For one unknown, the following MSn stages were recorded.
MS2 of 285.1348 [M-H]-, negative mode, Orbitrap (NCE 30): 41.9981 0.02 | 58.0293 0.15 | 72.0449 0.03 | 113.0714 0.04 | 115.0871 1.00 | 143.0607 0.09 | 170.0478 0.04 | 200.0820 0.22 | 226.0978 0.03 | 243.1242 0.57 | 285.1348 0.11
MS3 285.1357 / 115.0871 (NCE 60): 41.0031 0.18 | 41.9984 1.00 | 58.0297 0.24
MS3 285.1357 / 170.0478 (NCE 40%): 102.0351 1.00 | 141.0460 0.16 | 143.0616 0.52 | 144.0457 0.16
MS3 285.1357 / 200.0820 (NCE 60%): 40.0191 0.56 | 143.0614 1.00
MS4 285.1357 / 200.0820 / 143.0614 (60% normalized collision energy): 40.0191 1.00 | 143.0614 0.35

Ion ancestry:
C15H17N4O2-, minus C10H6N2O gives C5H11N2O-
C15H17N4O2-, minus C5H11N2O gives C10H6N2O-
C15H17N4O2-, minus C4H7NO gives C11H10N3O-, minus C2H3NO gives C9H7N2-
{"formula": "C15H18N4O2", "smiles": "CC(=O)NCCN(C)C(=O)c1ccccc1-c1ncc[nH]1"}
